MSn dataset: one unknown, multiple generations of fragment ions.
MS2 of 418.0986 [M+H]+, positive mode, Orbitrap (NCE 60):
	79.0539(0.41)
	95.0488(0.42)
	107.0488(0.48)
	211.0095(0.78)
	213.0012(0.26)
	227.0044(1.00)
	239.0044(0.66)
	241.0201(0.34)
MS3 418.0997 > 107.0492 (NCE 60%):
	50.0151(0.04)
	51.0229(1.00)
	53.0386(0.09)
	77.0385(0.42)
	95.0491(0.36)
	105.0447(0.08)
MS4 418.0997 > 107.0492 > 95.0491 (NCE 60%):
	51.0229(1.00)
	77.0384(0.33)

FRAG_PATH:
C20H21ClN3O3S+ -(C13H14ClN3O2S)-> C7H7O+ -(C)-> C6H7O+
1. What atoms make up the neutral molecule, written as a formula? C20H20ClN3O3S
2. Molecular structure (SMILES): COc1ccc(Cl)c2sc(N3CCN(C(=O)COc4ccccc4)CC3)nc12
